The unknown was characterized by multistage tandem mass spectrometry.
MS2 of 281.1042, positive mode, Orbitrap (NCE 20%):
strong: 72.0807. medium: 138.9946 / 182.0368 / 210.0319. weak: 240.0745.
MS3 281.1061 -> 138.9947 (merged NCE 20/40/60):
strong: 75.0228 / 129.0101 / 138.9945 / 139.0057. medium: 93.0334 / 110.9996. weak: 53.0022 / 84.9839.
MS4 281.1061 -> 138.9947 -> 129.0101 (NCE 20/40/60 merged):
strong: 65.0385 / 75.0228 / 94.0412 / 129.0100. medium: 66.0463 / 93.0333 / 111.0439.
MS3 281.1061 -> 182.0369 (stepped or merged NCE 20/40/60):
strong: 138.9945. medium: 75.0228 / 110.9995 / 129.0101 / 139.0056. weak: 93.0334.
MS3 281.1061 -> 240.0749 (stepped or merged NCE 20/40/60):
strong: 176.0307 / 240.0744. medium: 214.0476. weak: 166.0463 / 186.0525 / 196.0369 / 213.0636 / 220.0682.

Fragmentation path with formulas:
C14H18ClN2O2+ -(C7H14N2O)-> C7H4ClO+
C14H18ClN2O2+ -(C5H9NO)-> C9H9ClNO+
- Precursor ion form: [M+H]+
- Molecular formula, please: C14H17ClN2O2
- Which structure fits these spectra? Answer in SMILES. Clc1ccc(C(=O)NC(C)C(=O)N2CCCC2)cc1
